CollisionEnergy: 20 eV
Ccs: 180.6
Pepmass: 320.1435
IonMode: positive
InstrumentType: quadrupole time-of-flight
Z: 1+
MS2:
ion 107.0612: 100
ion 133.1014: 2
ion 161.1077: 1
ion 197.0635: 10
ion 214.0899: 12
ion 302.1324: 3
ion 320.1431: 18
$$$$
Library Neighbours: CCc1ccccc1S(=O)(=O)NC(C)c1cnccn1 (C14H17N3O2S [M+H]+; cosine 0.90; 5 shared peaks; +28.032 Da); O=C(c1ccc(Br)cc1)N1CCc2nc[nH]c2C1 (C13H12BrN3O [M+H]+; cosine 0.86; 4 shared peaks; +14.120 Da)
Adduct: [M+H]+
Neutral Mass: 319.1354
Formula: C16H21N3O2S
Precursor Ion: C16H22N3O2S+
Fragments: 214.0899 C10H16NO2S+, 197.0635 C10H13O2S+, 107.0612 C6H7N2+
Smiles: CC(NS(=O)(=O)c1ccc(C(C)(C)C)cc1)c1cnccn1
